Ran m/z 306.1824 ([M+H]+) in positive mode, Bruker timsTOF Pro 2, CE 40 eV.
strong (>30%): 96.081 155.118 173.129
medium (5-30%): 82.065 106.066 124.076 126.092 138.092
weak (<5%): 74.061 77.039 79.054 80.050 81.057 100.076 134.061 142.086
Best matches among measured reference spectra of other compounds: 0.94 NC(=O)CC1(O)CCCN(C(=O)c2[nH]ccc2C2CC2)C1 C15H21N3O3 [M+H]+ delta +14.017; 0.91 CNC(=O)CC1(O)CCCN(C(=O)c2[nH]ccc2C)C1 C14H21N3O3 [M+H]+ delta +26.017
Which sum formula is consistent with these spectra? C16H23N3O3
Which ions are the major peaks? 173.129 C8H17N2O2+; 155.118 C8H15N2O+; 138.092 C8H12NO+; 126.092 C7H12NO+; 124.076 C7H10NO+; 106.066 C7H8N+; 96.081 C6H10N+; 82.065 C5H8N+
Compound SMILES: C(C(=O)NC)C1(O)CCCN(C(=O)c2[nH]ccc2C2CC2)C1
